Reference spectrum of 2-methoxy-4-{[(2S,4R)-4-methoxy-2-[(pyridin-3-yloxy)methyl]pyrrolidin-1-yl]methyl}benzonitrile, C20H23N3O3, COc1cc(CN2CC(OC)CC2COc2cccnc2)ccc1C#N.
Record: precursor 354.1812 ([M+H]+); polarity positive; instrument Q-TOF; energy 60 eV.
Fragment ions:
mz  Rel. Int. [%]
77.039  5
89.039  14
91.055  11
103.042  4
105.034  5
116.050  23
118.066  7
119.050  3
131.037  4
146.061  100
185.072  2
Collision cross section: 180.1
